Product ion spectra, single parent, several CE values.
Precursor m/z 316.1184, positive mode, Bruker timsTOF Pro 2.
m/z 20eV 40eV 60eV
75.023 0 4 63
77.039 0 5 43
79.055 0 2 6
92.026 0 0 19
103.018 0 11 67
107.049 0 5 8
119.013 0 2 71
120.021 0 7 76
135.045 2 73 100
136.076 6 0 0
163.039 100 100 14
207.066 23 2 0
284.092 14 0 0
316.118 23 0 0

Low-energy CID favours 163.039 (C9H7O3+), whereas high-energy CID favours 135.045 (C8H7O2+).
{"adduct": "[M+H]+", "fragments": "284.092 C16H14NO4+; 207.066 C11H11O4+; 163.039 C9H7O3+; 135.045 C8H7O2+; 120.021 C7H4O2+; 119.013 C7H3O2+; 103.018 C7H3O+; 92.026 C6H4O+", "formula": "C17H17NO5", "smiles": "COC(=O)c1cccc(C(=O)N2CCOC(c3ccco3)C2)c1"}
